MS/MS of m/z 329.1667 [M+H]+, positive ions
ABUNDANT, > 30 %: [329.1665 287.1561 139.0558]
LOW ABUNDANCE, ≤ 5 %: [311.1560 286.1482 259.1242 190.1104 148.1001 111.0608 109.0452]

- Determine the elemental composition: C19H21FN2O2
- Diagnostic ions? 109.0452 = fluorobenzyl
- Substructures: amide, methoxy, aniline nitrogen, benzene ring, aryl fluoride
- Please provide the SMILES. C1CN(Cc2cc(F)ccc2OC)c2ccccc2N(C(C)=O)C1
- Which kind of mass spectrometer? Bruker timsTOF Pro 2
- Collision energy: 20 eV
- Collision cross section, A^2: 170.8
